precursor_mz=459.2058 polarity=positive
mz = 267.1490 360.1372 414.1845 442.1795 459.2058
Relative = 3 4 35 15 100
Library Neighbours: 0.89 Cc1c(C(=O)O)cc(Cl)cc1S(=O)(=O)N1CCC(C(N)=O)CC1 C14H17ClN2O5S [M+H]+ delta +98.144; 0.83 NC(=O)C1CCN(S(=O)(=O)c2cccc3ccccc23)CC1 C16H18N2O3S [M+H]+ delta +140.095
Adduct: [M+H]+
Neutral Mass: 458.1988
Candidate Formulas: C23H30N4O4S (-0.6 ppm), C21H32FN2O6P (+0.7 ppm), C18H34O13 (-3.1 ppm), C24H26N8S (-3.5 ppm), C13H31N8O8P (-3.8 ppm); 103 CHNOPSFCl formulas within 5 ppm
Formula: C23H30N4O4S
Neutral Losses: H3N (ammonia) to 442.1795; CH3NO (formamide (or NH3 + CO)) to 414.1845
Groups: amide; sulfonamide; benzene ring; piperidine
Smiles: C1CN(S(=O)(=O)c2cc(-c3nn(C)c(=O)c4c3CCCC4)ccc2CC)CCC1C(N)=O
Instrument: Orbitrap ID-X
Collision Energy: NCE 20
